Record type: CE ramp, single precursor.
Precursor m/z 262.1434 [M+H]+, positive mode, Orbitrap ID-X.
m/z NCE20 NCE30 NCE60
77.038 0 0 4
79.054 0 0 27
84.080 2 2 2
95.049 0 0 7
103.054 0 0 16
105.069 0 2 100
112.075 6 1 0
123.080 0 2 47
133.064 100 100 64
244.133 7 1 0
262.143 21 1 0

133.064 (C9H9O+) dominates at low energy and 105.069 (C8H9+) at high energy.
Q: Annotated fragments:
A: 133.064 C9H9O+; 105.069 C8H9+; 103.054 C8H7+; 79.054 C6H7+
Q: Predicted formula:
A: C15H19NO3
Q: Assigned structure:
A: C1C(C(=O)O)CCCN1C(=O)c1cc(C)cc(C)c1
Q: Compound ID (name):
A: 1-(3,5-dimethylbenzoyl)piperidine-3-carboxylic acid
